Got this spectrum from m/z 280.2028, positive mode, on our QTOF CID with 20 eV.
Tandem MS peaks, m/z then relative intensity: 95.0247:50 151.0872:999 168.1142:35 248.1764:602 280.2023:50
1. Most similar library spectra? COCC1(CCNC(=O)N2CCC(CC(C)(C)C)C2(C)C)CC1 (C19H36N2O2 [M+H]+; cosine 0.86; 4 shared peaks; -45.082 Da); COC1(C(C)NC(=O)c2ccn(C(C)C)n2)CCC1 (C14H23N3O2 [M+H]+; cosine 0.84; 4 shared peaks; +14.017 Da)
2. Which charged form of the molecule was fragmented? [M+H]+
3. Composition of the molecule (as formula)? C15H25N3O2
4. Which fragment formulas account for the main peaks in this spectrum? 248.1764 C14H22N3O+, 168.1142 C8H14N3O+, 151.0872 C8H11N2O+, 95.0247 C4H3N2O+
5. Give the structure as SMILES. COC1(C(C)NC(=O)c2cnn(CC(C)C)c2)CCC1
